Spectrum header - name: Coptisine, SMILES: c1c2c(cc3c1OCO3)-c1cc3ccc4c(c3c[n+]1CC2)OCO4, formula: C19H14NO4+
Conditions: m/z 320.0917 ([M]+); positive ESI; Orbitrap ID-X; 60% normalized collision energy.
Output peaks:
s [>30%]: m/z 204.0811 [C15H10N+]	234.0918 [C16H12NO+]	249.0789 [C16H11NO2+]	262.0867 [C17H12NO2+]	264.1025 [C17H14NO2+]	277.0740 [C17H11NO3+]	290.0822 [C18H12NO3+]	292.0978 [C18H14NO3+]	320.0926 [C19H14NO4+]
m [5-30%]: m/z 219.0678 [C15H9NO+]	232.0761 [C16H10NO+]	233.0840 [C16H11NO+]	236.1075	247.0636 [C16H9NO2+]	248.0711 [C16H10NO2+]	260.0709 [C17H10NO2+]	261.0786 [C17H11NO2+]	263.0947 [C17H13NO2+]	275.0587 [C17H9NO3+]	318.0770
